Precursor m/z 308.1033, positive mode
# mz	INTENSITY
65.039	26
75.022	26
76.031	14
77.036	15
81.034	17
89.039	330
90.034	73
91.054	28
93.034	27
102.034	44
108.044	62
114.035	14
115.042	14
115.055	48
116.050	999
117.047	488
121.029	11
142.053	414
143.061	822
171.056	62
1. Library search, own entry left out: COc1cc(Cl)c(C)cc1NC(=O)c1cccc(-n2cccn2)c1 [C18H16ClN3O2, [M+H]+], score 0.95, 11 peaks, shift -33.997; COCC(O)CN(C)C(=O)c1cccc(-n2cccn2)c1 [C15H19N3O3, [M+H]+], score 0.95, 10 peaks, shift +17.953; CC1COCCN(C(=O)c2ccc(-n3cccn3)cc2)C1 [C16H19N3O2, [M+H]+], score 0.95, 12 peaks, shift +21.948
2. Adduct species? [M+H]+
3. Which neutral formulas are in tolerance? C17H13N3O3 (+1.1 ppm), C9H14F5N3O3 (+1.6 ppm), C14H14FN3O4 (-2.6 ppm); 48 CHNOPSFCl formulas within 10 ppm
4. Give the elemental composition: C17H13N3O3
5. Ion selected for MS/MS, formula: C17H14N3O3+
6. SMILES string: O=C(O)c1ccc(NC(=O)c2cccc(-n3cccn3)c2)cc1
7. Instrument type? Bruker timsTOF Pro 2
8. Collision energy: 60 eV
9. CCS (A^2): 174.8
